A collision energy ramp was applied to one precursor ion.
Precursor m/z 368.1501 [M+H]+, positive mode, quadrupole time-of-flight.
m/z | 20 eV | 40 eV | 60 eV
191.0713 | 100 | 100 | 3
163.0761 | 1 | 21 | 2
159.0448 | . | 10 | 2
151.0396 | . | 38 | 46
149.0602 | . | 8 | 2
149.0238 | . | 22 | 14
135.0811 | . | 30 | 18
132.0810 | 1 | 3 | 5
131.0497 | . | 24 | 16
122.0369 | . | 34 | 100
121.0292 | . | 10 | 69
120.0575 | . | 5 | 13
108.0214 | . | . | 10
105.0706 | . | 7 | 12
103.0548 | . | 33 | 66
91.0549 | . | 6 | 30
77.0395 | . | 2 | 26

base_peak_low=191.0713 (C11H11O3+); base_peak_high=122.0369 (C7H6O2+)
FRAGMENTS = 191.0713 C11H11O3+; 163.0761 C10H11O2+; 159.0448 C10H7O2+; 151.0396 C8H7O3+; 149.0238 C8H5O3+; 135.0811 C9H11O+; 131.0497 C9H7O+; 122.0369 C7H6O2+
FORMULA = C21H21NO5
SMILES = C1(NC(=O)c2ccc(OCC=C)c(OC)c2)(C(=O)O)Cc2ccccc2C1
NAME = 2-[3-methoxy-4-(prop-2-en-1-yloxy)benzamido]-2,3-dihydro-1H-indene-2-carboxylic acid
